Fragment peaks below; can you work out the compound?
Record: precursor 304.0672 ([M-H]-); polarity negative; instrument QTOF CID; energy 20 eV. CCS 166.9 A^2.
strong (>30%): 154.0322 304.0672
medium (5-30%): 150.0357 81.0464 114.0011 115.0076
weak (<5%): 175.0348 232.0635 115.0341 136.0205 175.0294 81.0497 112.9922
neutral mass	305.0747
precursor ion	C13H11FN5OS-
fragments	150.0357 C8H5FNO-, 115.0076 C2H3N4S-
formula	C13H12FN5OS
rdbe	10
groups	aniline nitrogen; thioether; benzene ring; aryl fluoride
name	4-cyclopropyl-5-{[(5-fluoro-1,3-benzoxazol-2-yl)methyl]sulfanyl}-4H-1,2,4-triazol-3-amine
smiles	c12cc(F)ccc1oc(CSc1nnc(N)n1C1CC1)n2
